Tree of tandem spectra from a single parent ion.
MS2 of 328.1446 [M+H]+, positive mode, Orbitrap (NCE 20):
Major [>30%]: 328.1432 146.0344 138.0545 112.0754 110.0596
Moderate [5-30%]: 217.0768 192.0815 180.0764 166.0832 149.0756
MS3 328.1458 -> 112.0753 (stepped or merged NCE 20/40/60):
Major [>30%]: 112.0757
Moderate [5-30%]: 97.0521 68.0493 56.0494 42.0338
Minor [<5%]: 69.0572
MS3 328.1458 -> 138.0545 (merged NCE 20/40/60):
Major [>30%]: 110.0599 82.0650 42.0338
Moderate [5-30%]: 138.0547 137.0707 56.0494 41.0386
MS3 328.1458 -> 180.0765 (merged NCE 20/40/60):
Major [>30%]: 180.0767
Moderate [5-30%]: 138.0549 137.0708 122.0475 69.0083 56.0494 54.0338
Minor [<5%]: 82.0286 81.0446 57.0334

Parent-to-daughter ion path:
C18H19FN3O2+ -(C12H9FN2O)-> C6H10NO+
C18H19FN3O2+ -(C10H9F)-> C8H10N3O2+
State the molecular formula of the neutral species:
C18H18FN3O2
Give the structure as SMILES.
c1c(F)ccc(C)c1C1(c2noc(-c3oc(CC)nc3C)n2)CC1
